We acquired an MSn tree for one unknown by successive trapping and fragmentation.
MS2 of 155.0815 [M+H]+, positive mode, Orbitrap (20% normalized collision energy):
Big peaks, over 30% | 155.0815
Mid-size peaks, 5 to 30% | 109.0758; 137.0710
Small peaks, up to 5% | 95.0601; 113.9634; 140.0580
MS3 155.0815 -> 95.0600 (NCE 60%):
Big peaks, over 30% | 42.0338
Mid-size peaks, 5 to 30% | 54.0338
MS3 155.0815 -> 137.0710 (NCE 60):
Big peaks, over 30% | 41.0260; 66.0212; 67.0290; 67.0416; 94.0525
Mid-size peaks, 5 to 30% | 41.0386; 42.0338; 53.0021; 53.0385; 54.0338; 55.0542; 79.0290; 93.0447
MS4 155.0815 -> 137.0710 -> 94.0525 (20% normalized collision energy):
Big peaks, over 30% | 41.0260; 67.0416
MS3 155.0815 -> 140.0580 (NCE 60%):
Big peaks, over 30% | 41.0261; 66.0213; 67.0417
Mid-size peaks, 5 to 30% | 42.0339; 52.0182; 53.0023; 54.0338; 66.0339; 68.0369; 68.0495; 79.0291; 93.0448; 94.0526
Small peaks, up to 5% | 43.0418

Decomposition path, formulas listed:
C7H11N2O2+ -(C2H4O2)-> C5H7N2+
C7H11N2O2+ -(H2O)-> C7H9N2O+ -(C2H3O)-> C5H6N2+
C7H11N2O2+ -(CH3)-> C6H8N2O2+
{"formula": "C7H10N2O2", "smiles": "CC(C)c1cc(C(=O)O)n[nH]1"}
